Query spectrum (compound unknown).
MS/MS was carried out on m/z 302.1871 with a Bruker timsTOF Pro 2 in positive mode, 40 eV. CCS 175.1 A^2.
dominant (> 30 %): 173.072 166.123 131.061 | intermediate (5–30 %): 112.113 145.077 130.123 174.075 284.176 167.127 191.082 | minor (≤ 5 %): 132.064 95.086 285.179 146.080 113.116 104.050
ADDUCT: [M+H]+
PRECURSOR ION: C17H24N3O2+
FORMULA: C17H23N3O2
RDBE: 8
GROUPS: amide; alcohol; benzene ring; imidazole
SMILES: O=C(CCc1nc2ccccc2[nH]1)N1CCCCCC1CO
